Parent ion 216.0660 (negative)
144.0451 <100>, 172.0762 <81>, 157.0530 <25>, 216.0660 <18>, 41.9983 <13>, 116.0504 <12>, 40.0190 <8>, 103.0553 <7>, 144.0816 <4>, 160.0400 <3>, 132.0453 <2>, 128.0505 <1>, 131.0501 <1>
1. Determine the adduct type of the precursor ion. [M-H]-
2. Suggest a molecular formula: C12H11NO3
3. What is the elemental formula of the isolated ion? C12H10NO3-
4. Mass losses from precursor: CO2 (carbon dioxide) to 172.0762
5. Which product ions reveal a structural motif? 41.9983 = cyanate
6. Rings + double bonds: 8
7. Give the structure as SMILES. CC(C(=O)O)n1ccc2ccccc2c1=O
8. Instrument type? Orbitrap ID-X, MSn scans merged into one pseudo-MS2
9. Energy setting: stepped or merged NCE 15/20/40/60
